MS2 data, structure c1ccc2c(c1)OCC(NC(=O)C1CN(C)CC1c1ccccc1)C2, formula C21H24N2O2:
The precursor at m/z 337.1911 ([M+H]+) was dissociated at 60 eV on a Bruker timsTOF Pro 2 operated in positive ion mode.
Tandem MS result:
mz = [91.055, 105.071, 115.055, 117.071, 127.055, 129.070, 145.065]
h = [24, 25, 34, 63, 100, 16, 26]
Ion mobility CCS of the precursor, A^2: 183.2
